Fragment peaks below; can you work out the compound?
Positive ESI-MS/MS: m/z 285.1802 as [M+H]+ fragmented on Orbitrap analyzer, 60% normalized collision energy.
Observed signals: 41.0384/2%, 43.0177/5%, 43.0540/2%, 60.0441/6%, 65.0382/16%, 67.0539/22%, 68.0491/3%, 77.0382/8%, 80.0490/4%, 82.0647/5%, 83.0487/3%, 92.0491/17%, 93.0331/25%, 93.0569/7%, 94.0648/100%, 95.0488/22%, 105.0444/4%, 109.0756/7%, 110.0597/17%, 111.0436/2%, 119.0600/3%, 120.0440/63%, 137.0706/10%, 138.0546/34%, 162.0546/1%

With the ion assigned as [M+H]+, the free molecule has mass 285.1802 - 1.0073 = 284.1729.
Mass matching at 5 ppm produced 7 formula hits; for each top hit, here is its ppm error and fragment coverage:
C9H25ClN6O2 +0.6 ppm, 2%
C8H25N6O3P +1.2 ppm, 4%
C12H26F2N2OS -1.6 ppm, 4%
C15H25FN2S +2.4 ppm, 52%
C14H24N2O4 -2.4 ppm, 82%
m/z 138.0546 cannot arise from C15H25FN2S, but from C14H24N2O4 it is readily C7H8NO2+.
The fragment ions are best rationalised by C14H24N2O4 (delta -2.4 ppm, RDBE 4).
Annotated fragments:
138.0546 C7H8NO2+, loss of C7H17NO2
120.0440 C7H6NO+, loss of C7H19NO3
95.0488 C6H7O+, loss of C8H18N2O3
94.0648 C6H8N+, loss of C8H17NO4
93.0331 C6H5O+, loss of C8H20N2O3
92.0491 C6H6N+, loss of C8H19NO4
67.0539 C5H7+, loss of C9H18N2O4
Pieces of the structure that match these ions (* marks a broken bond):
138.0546 *C1C=C(C(=O)O)CC(N)C1*
Here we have Oseltamivir acid, C14H24N2O4, whose SMILES is CCC(CC)OC1C=C(C(=O)O)CC(N)C1NC(C)=O.
Molecule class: Carboxylic acids and derivatives / Amino acids, peptides, and analogues
